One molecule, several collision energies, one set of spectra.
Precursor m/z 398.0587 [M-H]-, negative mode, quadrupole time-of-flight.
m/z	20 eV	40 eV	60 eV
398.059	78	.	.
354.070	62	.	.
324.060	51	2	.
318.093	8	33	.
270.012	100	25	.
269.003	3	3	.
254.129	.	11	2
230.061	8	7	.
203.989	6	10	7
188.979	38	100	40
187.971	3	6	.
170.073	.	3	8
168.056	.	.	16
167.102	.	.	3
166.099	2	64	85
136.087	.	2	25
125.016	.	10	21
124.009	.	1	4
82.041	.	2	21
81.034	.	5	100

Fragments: 354.070 C15H17ClN3O3S-; 324.060 C14H15ClN3O2S-; 318.093 C15H16N3O3S-; 270.012 C10H9ClN3O2S-; 203.989 C7H7ClNO2S-; 188.979 C7H6ClO2S-; 166.099 C8H12N3O-; 136.087 C7H10N3-
Formula: C16H18ClN3O5S
Smiles: Cc1c(Cl)cc(S(=O)(=O)Nc2ccn(C3CCOCC3)n2)cc1C(=O)O
